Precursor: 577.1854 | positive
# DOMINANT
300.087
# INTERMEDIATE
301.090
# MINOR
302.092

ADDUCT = [2M+Na]+
FORMULA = C12H12FN5O2
INSTRUMENT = Bruker timsTOF Pro 2
COLLISION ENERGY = 20 eV
CCS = 205.8
